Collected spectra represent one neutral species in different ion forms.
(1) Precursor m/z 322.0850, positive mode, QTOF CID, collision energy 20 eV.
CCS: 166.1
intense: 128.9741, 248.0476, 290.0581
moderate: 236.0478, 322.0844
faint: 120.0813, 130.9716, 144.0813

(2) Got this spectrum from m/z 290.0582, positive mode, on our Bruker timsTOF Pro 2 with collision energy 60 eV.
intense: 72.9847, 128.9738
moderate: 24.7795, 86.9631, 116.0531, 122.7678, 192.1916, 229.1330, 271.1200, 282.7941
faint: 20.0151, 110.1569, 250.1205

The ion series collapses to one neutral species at 321.0777 from 322.0850 as [M+H]+, 321.0771 from 290.0582 as [M+H-CH3OH]+.
Question: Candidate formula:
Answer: C16H16ClNO4
Question: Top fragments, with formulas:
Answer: from the [M+H-CH3OH]+ precursor, 128.9738 C5H2ClO2+; 72.9847 C3H2Cl+
Question: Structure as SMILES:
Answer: COC(=O)CCN(C(=O)c1ccoc1Cl)c1ccccc1C
